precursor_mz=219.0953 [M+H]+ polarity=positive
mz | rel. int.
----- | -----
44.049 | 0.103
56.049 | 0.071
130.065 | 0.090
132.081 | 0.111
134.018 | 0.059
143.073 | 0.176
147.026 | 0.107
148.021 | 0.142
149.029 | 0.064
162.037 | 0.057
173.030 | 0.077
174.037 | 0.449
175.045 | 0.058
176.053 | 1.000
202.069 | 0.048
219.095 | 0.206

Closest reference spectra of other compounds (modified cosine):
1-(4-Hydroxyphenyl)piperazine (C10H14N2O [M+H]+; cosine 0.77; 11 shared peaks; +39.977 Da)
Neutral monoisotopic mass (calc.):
218.0878
Identify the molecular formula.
C12H14N2S
Fragment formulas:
176.053 C10H10NS+; 174.037 C10H8NS+; 148.021 C8H6NS+
Structure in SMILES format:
c1cc(N2CCNCC2)c2ccsc2c1
Which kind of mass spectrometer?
Orbitrap ID-X
Collision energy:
45% (normalized)
